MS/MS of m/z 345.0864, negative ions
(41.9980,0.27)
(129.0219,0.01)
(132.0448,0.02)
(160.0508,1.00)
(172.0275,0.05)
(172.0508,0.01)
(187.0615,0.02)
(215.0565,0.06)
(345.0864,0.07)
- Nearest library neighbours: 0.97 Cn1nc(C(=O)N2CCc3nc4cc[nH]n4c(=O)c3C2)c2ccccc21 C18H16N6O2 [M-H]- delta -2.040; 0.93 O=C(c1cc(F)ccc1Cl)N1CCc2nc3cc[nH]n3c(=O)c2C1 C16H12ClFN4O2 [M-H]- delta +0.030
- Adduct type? [M-H]-
- Monoisotopic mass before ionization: 346.0945
- What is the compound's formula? C15H15ClN6O2
- Loss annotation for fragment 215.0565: C5H7ClN2
- Inferred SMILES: CCn1cc(Cl)c(C(=O)N2CCc3nc4cc[nH]n4c(=O)c3C2)n1
- Which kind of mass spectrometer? Orbitrap ID-X
- CE: NCE 45%
